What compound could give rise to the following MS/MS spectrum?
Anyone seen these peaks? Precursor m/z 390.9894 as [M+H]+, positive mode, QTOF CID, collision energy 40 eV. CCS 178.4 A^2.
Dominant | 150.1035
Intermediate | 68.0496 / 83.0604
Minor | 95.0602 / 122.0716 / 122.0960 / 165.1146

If [M+H]+ is correct, the neutral compound is 390.9894 - 1.0073 = 389.9821 Da.
Elemental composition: C12H15BrN4O2S2, +0.4 ppm, RDBE 7.
My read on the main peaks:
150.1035 C8H12N3+, loss of C4H4BrNO2S2
68.0496 C4H6N+, loss of C8H10BrN3O2S2
Possible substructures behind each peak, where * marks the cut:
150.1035 *C1CCCn2nc(CC)nc21
These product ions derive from N(C1CCCn2nc(CC)nc21)S(=O)(=O)c1ccc(Br)s1, molecular formula C12H15BrN4O2S2.
